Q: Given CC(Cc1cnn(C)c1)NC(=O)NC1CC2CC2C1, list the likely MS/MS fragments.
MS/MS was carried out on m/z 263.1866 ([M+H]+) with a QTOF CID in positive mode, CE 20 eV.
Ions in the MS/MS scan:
strong (>30%): 123.0919
medium (5-30%): 81.0700 95.0606 98.0969 140.1186 166.0980 263.1869
weak (<5%): 183.1251
